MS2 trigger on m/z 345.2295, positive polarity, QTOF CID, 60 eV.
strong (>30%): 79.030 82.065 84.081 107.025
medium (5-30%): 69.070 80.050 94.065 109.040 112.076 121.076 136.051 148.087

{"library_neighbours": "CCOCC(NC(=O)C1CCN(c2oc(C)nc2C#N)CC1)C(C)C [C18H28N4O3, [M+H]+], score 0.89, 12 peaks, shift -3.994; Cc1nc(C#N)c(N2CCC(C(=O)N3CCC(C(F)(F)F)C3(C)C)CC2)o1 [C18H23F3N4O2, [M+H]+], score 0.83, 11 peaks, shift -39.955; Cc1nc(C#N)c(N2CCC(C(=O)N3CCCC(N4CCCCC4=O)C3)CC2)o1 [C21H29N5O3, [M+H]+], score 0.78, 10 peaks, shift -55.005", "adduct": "[M+H]+", "neutral_mass": "344.2212", "formula": "C19H28N4O2", "fragments": "109.040 C5H5N2O+, 107.025 C5H3N2O+, 84.081 C5H10N+, 82.065 C5H8N+, 79.030 C4H3N2+", "diagnostic_ions": "84.081 = tetrahydropyridinium (piperidine type)", "rdbe": "8", "smiles": "Cc1nc(C#N)c(N2CCC(C(=O)NC3CCCC(C)CC3)CC2)o1"}
